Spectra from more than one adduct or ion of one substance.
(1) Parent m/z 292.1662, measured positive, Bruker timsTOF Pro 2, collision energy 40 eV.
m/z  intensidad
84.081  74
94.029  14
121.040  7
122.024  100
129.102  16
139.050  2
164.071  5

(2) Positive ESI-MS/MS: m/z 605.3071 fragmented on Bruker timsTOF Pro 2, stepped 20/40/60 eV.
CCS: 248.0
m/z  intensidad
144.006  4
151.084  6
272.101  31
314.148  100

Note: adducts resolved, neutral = 291.1589 from 292.1662 as [M+H]+, 291.1589 from 605.3071 as [2M+Na]+.
1. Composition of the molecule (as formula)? C15H21N3O3
2. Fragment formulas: from the [2M+Na]+ precursor, 314.148 C15H21N3NaO3+, 272.101 C12H15N3NaO3+, 151.084 C6H12N2NaO+, 144.006 C6H3NNaO2+
3. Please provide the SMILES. CC(C)Oc1ncccc1C(=O)NC1CCCCNC1=O
4. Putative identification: N-(2-oxoazepan-3-yl)-2-(propan-2-yloxy)pyridine-3-carboxamide
